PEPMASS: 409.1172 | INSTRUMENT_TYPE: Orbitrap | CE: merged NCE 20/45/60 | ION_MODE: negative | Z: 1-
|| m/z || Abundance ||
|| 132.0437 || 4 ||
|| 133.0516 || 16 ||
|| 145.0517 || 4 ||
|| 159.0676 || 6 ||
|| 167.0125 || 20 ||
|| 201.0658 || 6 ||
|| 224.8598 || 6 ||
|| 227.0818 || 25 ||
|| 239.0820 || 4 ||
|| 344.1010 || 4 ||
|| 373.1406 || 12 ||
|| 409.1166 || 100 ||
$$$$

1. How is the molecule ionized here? [M-H]-
2. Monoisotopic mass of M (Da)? 410.1258
3. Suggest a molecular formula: C20H19ClN6O2
4. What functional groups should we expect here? ester; methoxy; benzene ring; piperidine; imidazole; pyrimidine; aryl chloride
5. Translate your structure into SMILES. COC(=O)c1ccc2nc(C3CCN(c4ncnc5[nH]cc(Cl)c45)CC3)[nH]c2c1
